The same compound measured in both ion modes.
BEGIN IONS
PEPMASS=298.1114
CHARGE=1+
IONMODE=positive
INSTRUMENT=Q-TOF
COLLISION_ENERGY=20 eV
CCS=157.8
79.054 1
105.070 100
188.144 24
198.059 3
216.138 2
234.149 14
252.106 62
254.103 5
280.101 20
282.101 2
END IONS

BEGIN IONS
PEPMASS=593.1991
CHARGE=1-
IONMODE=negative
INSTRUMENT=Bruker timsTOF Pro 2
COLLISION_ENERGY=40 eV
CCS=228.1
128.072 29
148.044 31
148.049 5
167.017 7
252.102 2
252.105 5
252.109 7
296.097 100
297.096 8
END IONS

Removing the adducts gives 297.1041 from 298.1114 as [M+H]+, 297.1032 from 593.1991 as [2M-H]-.
Which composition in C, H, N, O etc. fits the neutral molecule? C14H19NO4S
Fragment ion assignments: from the [2M-H]- precursor, 296.097 C14H18NO4S-, 252.105 C13H18NO2S-, 167.017 C8H7O2S-, 148.044 C5H10NO2S-, 128.072 C6H10NO2-
Report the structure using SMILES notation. O=C(O)C1CCCN(S(=O)(=O)CCc2ccccc2)C1
